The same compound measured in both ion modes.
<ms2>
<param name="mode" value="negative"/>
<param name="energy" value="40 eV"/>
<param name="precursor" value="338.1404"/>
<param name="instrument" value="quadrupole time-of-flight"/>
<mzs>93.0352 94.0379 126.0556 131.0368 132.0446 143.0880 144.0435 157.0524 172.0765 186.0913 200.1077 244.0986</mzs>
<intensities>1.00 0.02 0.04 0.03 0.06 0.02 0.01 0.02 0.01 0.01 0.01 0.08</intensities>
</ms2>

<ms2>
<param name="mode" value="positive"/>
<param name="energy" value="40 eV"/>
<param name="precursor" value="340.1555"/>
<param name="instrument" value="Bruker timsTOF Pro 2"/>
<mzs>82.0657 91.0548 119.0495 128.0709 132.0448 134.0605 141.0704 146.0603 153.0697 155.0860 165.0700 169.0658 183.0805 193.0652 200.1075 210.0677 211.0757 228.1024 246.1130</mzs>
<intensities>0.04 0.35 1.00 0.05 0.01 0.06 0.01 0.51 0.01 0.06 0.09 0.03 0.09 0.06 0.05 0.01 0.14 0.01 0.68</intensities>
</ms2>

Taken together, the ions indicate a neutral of 339.1477 from 338.1404 as [M-H]-; 339.1482 from 340.1555 as [M+H]+.
1. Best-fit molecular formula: C20H21NO4
2. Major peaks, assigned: from the [M+H]+ precursor, 246.1130 C14H16NO3+, 211.0757 C14H11O2+, 146.0603 C9H8NO+, 119.0495 C8H7O+, 91.0548 C7H7+
3. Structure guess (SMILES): O=C(O)C1CCN(C(=O)c2ccccc2COc2ccccc2)CC1
4. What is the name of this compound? 1-[2-(phenoxymethyl)benzoyl]piperidine-4-carboxylic acid
